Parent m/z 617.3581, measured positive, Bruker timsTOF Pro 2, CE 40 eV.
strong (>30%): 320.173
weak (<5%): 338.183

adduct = [2M+Na]+
formula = C18H23N3O
precursor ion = C36H46N6NaO2+
fragments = 320.173 C18H23N3NaO+
rdbe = 9
